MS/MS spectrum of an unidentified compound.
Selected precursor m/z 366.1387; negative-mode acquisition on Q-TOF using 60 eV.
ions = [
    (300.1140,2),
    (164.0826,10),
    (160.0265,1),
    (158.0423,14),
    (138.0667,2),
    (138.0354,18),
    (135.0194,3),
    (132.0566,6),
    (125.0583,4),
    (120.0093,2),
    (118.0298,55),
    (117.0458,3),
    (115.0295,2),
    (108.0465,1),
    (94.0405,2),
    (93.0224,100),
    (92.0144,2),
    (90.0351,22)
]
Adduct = [M-H]-
Neutral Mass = 367.1456
Precursor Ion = C16H18F2N5O3-
Fragments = 164.0826 C8H10N3O-, 158.0423 C7H6F2NO-, 135.0194 C6H3N2O2-, 132.0566 C7H6N3-, 118.0298 C7H4NO-, 90.0351 C6H4N-
Formula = C16H19F2N5O3
Rdbe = 9
Groups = amide; methoxy; pyridine
Smiles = COCc1nc2n(n1)CC(NC(=O)c1ccnc(OCC(F)F)c1)CC2
